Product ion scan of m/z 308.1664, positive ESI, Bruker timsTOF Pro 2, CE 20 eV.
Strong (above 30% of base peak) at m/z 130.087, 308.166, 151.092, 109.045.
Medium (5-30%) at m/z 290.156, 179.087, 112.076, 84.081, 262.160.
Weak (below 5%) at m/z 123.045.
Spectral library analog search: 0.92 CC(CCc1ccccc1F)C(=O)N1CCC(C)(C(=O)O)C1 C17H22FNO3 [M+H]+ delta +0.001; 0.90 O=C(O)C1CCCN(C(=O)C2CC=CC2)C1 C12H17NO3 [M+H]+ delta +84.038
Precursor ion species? [M+H]+
Monoisotopic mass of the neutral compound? 307.1584
Candidate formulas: C17H22FNO3 (+2.4 ppm), C14H27Cl2N3 (+3.0 ppm), C11H23FN5O2P (+5.8 ppm), C12H22F5NO2 (+6.7 ppm); 21 CHNOPSFCl formulas within 10 ppm
Molecular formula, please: C17H22FNO3
Hallmark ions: 109.045 = fluorobenzyl; 84.081 = tetrahydropyridinium (piperidine type)
Candidate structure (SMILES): CC(CCc1ccccc1F)C(=O)N1CCCC(C(=O)O)C1
